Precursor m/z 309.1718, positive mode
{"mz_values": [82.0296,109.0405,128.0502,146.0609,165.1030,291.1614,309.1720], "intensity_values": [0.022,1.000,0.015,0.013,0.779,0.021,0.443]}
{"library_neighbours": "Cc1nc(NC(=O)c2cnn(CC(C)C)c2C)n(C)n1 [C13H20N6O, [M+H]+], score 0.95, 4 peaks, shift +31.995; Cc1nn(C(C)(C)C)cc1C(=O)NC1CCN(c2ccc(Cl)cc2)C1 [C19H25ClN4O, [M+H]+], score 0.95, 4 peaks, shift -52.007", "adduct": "[M+H]+", "neutral_mass": "308.1637", "candidate_formulas": "C18H20N4O (+2.6 ppm), C17H25ClN2O (-3.3 ppm), C12H22F2N4O3 (-4.8 ppm); 24 CHNOPSFCl formulas within 10 ppm", "formula": "C18H20N4O", "precursor_ion": "C18H21N4O+", "fragments": "165.1030 C9H13N2O+, 109.0405 C5H5N2O+", "rdbe": "11", "smiles": "c1cccc2c(NC(=O)c3cnn(CC(C)C)c3C)nccc12", "instrument": "Bruker timsTOF Pro 2", "collision_energy": "stepped 20/40/60 eV", "ccs": "177.5"}
